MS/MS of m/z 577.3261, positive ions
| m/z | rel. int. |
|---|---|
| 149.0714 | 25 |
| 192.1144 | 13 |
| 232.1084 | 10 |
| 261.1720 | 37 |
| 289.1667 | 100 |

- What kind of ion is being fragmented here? [2M+H]+
- Neutral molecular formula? C15H20N4O2
- Unsaturation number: 8
- Detected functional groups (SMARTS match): amide, lactam, piperazine, pyrazole
- Give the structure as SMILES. O=C(c1[nH]nc2c1CCCC2)N1CCN(C2CC2)C(=O)C1
- Instrument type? Bruker timsTOF Pro 2
- Collision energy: 40 eV
- Collision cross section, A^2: 239.4
